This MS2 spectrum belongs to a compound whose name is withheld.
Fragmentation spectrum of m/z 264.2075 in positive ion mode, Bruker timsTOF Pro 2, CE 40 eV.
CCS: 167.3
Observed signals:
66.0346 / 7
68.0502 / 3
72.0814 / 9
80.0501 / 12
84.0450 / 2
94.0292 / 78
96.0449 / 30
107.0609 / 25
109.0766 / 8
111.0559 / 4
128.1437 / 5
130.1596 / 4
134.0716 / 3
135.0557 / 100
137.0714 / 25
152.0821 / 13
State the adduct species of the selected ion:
[M+H]+
Assigned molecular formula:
C15H25N3O
Structure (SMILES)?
CCCCN(C(=O)c1cnc(C)nc1C)C(C)CC
